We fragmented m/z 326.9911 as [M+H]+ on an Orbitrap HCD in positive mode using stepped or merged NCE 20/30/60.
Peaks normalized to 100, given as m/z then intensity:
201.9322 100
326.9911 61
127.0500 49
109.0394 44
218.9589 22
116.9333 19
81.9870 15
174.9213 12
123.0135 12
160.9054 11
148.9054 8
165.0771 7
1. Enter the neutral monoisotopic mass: 325.9837
2. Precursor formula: C11H12BrN4OS+
3. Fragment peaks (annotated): 218.9589 C6H8BrN2S+; 201.9322 C6H5BrNS+; 109.0394 C5H5N2O+
4. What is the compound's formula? C11H11BrN4OS
5. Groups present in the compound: amide, thiophene, pyrazole, aryl bromide
6. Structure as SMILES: CC(=NNC(=O)c1cc(C)[nH]n1)c1ccc(Br)s1
